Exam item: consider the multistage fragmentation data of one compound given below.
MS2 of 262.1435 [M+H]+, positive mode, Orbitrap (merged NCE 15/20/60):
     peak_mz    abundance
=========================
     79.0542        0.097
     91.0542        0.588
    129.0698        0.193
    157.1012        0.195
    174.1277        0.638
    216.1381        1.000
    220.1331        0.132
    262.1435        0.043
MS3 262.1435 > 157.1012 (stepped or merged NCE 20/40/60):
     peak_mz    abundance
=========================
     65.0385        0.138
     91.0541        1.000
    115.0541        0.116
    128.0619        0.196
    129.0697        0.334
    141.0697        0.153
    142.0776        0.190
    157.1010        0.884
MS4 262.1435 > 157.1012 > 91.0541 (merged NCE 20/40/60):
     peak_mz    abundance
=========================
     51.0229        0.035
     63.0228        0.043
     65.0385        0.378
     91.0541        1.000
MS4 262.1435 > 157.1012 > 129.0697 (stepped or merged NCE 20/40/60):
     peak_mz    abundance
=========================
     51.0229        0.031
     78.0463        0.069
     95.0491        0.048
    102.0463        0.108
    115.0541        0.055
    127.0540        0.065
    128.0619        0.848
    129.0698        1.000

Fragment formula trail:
C15H20NO3+ -(C3H7NO3)-> C12H13+ -(C5H6)-> C7H7+
C15H20NO3+ -(C3H7NO3)-> C12H13+ -(C2H4)-> C10H9+
{"formula": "C15H19NO3", "name": "1-acetamido-4-phenylcyclohexane-1-carboxylic acid", "smiles": "N(C(C)=O)C1(C(=O)O)CCC(c2ccccc2)CC1"}
